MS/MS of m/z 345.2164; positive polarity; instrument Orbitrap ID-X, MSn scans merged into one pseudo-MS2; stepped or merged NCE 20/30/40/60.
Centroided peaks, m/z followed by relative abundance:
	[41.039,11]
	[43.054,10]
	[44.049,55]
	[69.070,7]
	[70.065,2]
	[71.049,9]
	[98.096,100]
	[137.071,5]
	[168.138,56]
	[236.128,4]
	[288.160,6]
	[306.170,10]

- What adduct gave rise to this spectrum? [M+H]+
- Elemental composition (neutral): C20H28N2O3
- Which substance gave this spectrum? 4-[(1-BUTANOYLPIPERIDIN-3-YL)METHOXY]-N-CYCLOPROPYLBENZAMIDE
- Predicted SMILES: C(=O)(NC1CC1)c1ccc(OCC2CCCN(C(=O)CCC)C2)cc1
